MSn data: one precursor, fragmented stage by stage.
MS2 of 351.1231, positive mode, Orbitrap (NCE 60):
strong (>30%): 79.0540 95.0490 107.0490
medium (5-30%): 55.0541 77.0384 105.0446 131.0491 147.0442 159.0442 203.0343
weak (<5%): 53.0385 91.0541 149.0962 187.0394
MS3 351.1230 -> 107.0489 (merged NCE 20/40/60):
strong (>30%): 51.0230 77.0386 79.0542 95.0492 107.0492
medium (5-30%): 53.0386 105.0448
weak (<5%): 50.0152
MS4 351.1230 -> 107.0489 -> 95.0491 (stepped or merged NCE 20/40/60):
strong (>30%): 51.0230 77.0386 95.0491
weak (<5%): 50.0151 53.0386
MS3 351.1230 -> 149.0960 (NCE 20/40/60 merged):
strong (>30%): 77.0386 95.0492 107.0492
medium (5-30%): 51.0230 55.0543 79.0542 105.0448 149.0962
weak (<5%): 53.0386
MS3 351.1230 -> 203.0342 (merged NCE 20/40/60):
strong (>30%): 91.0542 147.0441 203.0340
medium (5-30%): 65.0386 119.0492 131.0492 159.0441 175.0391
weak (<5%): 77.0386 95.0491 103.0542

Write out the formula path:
C21H19O5+ -(C14H12O4)-> C7H7O+ -(C)-> C6H7O+
C21H19O5+ -(C11H6O4)-> C10H13O+
C21H19O5+ -(C10H12O)-> C11H7O4+
Question: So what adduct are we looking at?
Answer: [M+H]+
Question: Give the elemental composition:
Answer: C21H18O5
Question: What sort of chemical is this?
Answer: Phenylpropanoids and polyketides > Coumarins and derivatives > Furanocoumarins
Question: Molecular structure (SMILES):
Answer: O=c1ccc2c(OCCCCOc3ccccc3)c3ccoc3cc2o1
Question: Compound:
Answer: 5-(4-Phenoxybutoxy)psoralen
